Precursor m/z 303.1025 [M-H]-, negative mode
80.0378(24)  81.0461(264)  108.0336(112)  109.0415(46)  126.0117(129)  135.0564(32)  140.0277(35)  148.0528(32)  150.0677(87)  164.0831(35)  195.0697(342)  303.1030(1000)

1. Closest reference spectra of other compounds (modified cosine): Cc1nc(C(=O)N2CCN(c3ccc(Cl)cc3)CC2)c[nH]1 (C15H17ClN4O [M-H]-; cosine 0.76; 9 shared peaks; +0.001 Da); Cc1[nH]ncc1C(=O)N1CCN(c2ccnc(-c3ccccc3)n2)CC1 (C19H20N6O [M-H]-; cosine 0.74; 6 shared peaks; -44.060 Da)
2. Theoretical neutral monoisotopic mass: 304.1091
3. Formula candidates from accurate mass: C15H17ClN4O (+2.3 ppm), C15H16F4O2 (+3.7 ppm), C10H23ClFN2O3P (-6.9 ppm), C12H20F4O2S (-7.4 ppm), C9H22Cl2N4O3 (+9.5 ppm); 52 CHNOPSFCl formulas within 10 ppm
4. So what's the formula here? C15H17ClN4O
5. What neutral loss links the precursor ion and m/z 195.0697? C5H4N2O
6. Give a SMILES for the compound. [nH]1ncc(C(=O)N2CCN(c3cccc(Cl)c3)CC2)c1C
7. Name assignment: 1-(3-chlorophenyl)-4-(5-methyl-1H-pyrazole-4-carbonyl)piperazine
8. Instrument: Bruker timsTOF Pro 2
9. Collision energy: 40 eV
10. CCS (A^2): 178.8
